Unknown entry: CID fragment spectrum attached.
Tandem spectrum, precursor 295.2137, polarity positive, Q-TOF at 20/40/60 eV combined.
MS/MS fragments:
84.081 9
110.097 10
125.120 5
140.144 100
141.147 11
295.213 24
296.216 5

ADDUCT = [M+H]+
FORMULA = C15H26N4O2
GROUPS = amide; tertiary amine; piperidine
SMILES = Cc1noc(C(C)NC(=O)C(C(C)C)N2CCCCC2)n1
